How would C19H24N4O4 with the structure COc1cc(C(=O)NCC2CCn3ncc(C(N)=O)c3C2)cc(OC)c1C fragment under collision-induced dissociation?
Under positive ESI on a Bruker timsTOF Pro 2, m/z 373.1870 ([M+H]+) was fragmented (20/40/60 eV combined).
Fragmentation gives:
# Product m/z	I(rel) %
91.055	5
161.072	22
179.072	19
323.127	9
338.151	20
339.149	5
356.162	100
CCS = 188.9
